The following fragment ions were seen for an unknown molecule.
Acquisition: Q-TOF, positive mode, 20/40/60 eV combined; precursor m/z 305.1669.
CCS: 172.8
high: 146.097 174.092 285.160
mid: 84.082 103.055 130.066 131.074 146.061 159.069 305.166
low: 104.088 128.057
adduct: [M+H]+
formula: C17H21FN2O2
smiles: CCOc1cccc2[nH]cc(CC(=O)NCC3(CF)CC3)c12
